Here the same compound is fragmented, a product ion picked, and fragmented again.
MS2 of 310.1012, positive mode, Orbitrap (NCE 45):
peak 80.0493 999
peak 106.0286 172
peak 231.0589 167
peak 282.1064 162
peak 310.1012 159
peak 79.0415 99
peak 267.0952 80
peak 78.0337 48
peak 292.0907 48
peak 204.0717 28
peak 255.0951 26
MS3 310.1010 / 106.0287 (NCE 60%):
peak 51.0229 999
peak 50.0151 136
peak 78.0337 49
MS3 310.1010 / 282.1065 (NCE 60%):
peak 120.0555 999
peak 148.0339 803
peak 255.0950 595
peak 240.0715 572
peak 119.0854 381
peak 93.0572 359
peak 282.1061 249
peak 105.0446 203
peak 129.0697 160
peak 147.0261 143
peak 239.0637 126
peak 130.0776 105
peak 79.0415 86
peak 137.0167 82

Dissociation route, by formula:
C17H16N3OS+, minus C11H12N2S gives C6H4NO+
C17H16N3OS+, minus CO gives C16H16N3S+
Question: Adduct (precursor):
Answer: [M+H]+
Question: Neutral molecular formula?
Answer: C17H15N3OS
Question: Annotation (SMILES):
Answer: Cc1ccc(-c2csc(NC(=O)c3ccncc3)n2)cc1C
